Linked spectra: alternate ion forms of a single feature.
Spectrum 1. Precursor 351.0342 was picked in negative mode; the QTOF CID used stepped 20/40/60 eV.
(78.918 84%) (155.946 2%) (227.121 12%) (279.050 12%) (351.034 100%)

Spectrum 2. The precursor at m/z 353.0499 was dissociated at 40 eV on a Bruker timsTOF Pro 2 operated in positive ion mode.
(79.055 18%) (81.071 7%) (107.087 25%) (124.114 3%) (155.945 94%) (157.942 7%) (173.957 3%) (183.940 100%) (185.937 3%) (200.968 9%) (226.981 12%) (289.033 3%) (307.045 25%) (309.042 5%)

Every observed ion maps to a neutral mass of 352.0415 from 351.0342 as [M-H]-, 352.0426 from 353.0499 as [M+H]+.
Formula	C15H17BrN2O3
Fragments	from the [M-H]- precursor, 279.050 C13H16BrN2-; 227.121 C14H15N2O-; 78.918 Br-
Smiles	O=C(O)C1CC2CCCCC2N1C(=O)c1ccc(Br)cn1
